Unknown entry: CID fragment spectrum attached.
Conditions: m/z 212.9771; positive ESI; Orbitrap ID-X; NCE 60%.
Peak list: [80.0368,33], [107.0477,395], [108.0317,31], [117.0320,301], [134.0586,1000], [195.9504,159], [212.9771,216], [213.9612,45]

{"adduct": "[M+H]+", "formula": "C6H5BrN4", "smiles": "Nc1[nH]cnc2ncc(Br)c1-2"}
